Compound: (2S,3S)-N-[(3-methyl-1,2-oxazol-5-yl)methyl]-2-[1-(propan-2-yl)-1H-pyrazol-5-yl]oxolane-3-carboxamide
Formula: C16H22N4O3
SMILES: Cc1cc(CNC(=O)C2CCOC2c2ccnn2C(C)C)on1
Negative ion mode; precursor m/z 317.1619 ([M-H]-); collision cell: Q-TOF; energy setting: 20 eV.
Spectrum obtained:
- 70.0301:27 [C3H4NO-]
- 84.0458:63 [C4H6NO-]
- 119.0613:156 [C7H7N2-]
- 138.0575:29 [C7H8NO2-]
- 161.1083:130 [C10H13N2-]
- 191.1185:26 [C11H15N2O-]
- 194.0923:59 [C9H12N3O2-]
- 202.0987:101 [C11H12N3O-]
- 205.0975:145 [C11H13N2O2-]
- 222.1243:152 [C11H16N3O2-]
- 246.1250:350
- 276.1358:314 [C14H18N3O3-]
- 317.1627:1000 [C16H21N4O3-]
